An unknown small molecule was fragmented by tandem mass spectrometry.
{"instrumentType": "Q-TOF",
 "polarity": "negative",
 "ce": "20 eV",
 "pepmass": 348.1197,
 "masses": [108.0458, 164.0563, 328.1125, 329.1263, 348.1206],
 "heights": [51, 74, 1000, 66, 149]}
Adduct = [M-H]-
Formula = C17H20FN3O2S
Smiles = c1ccsc1CN1CC(F)CC1CNC(=O)c1ccn(C)c(=O)c1
